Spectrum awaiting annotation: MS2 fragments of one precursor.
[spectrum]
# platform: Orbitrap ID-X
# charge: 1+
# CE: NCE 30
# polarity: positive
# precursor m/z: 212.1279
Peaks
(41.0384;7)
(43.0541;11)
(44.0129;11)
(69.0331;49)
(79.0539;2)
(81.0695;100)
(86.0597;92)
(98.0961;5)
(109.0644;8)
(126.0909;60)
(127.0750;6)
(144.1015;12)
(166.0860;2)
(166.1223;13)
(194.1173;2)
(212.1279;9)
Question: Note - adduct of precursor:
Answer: [M+H]+
Question: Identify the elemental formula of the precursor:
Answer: C11H18NO3+
Question: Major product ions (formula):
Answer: 166.1223 C10H16NO+; 144.1015 C7H14NO2+; 126.0909 C7H12NO+; 86.0597 C4H8NO+; 81.0695 C6H9+; 69.0331 C4H5O+; 44.0129 CH2NO+; 43.0541 C3H7+
Question: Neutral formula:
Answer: C11H17NO3
Question: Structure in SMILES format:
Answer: O=C(O)C1CCC(NC(=O)C2CC2)CC1
